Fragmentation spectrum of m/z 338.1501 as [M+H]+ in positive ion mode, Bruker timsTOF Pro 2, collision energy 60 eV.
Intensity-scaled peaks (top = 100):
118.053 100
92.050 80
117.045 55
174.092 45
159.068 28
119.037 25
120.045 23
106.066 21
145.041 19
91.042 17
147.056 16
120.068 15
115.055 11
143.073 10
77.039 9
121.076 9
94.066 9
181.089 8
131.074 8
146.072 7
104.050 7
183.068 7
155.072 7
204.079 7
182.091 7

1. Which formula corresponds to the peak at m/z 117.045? C7H5N2+
2. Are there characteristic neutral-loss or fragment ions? 77.039 = phenyl
3. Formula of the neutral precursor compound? C19H19N3O3
4. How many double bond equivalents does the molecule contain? 12
5. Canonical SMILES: COc1cccc(C2CC(O)CN2C(=O)c2ccc3cncn3c2)c1
